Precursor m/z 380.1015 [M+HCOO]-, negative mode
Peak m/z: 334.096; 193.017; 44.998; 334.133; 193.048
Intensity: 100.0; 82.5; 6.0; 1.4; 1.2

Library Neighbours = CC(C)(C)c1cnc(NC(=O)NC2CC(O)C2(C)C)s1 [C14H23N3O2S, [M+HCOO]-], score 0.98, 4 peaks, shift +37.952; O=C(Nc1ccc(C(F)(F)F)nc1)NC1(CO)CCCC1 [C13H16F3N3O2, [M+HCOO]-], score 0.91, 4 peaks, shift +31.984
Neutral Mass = 335.1037
Formula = C16H18ClN3O3
Groups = alcohol, urea, benzene ring, aryl chloride
Smiles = O=C(Nc1cc(-c2cccc(Cl)c2)on1)NC1CCC(O)CC1
Instrument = Orbitrap ID-X
Collision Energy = NCE 15
